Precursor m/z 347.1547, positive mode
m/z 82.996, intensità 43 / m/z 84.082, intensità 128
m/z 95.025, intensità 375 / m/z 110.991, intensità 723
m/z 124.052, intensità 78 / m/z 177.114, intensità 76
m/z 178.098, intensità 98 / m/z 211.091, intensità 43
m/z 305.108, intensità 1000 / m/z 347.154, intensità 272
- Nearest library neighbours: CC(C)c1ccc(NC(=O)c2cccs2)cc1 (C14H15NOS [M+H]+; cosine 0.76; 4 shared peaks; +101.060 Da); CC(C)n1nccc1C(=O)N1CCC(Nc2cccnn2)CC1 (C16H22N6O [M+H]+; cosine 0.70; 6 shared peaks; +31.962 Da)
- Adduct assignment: [M+H]+
- Theoretical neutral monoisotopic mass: 346.1463
- Neutral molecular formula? C17H22N4O2S
- Main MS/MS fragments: 305.108 C14H17N4O2S+; 211.091 C10H15N2OS+; 178.098 C9H12N3O+; 177.114 C9H13N4+; 124.052 C5H6N3O+; 110.991 C5H3OS+; 95.025 C4H3N2O+; 84.082 C5H10N+
- Structurally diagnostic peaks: 84.082 = tetrahydropyridinium (piperidine type)
- Identify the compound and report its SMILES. CC(C)n1nccc1C(=O)N1CCC(NC(=O)c2ccsc2)CC1
- Proposed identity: N-{1-[1-(propan-2-yl)-1H-pyrazole-5-carbonyl]piperidin-4-yl}thiophene-3-carboxamide
- Instrument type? Bruker timsTOF Pro 2
- CE: stepped 20/40/60 eV
- Collision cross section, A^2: 183.8
